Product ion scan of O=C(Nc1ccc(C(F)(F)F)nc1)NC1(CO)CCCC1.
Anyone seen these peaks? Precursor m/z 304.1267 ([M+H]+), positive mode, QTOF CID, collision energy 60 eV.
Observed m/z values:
**tall [> 30 %]** 143.0422 169.0215
**medium [5–30 %]** 93.0452 [C5H5N2+] 119.0247 123.0361 141.0268
**short [≤ 5 %]** 91.0298 163.0484 [C6H6F3N2+]
